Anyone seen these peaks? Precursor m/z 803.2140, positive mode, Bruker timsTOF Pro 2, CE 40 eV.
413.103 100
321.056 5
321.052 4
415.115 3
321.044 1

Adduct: [2M+Na]+
Formula: C21H15FN4O3
